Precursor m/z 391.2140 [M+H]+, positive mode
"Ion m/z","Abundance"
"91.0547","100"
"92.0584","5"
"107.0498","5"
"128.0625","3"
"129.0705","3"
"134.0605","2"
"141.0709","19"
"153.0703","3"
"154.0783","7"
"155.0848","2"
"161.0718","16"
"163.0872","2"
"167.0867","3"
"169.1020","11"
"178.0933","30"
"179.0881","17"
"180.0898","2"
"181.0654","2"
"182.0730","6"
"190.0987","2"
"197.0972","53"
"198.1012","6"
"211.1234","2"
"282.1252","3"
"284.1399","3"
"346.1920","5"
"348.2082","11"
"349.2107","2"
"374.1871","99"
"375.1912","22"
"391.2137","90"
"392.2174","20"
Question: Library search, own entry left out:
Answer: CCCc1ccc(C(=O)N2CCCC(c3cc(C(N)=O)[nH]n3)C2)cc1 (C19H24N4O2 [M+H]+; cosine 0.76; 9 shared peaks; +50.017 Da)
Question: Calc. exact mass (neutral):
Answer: 390.2056
Question: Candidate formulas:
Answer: C23H26N4O2 (+2.9 ppm), C20H30ClF3N2 (+4.5 ppm), C23H31FO2S (+9.9 ppm); 76 CHNOPSFCl formulas within 10 ppm
Question: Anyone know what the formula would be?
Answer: C23H26N4O2
Question: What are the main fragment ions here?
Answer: 374.1871 C23H24N3O2+, 197.0972 C14H13O+, 179.0881 C14H11+, 141.0709 C11H9+, 91.0547 C7H7+
Question: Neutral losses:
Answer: H3N (ammonia) to 374.1871
Question: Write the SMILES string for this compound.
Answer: C1(CNCc2cccc(OCc3ccccc3)c2)CCn2ncc(C(N)=O)c2C1
Question: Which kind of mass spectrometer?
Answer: Bruker timsTOF Pro 2
Question: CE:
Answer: stepped 20/40/60 eV
Question: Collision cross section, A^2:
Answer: 191.8
